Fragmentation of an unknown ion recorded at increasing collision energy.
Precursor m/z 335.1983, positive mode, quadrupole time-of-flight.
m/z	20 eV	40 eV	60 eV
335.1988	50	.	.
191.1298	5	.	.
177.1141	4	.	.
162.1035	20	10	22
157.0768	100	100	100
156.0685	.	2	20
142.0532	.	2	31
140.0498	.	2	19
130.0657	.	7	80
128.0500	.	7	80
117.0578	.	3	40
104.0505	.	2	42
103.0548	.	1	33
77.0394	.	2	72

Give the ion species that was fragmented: [M+H]+. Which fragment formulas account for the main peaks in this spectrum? 162.1035 C9H12N3+, 157.0768 C10H9N2+, 156.0685 C10H8N2+, 142.0532 C9H6N2+, 140.0498 C10H6N+, 128.0500 C9H6N+, 77.0394 C6H5+. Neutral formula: C19H22N6. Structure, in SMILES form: c1ccc(-n2cc(CNCC3CCCN3c3cccnn3)cn2)cc1.
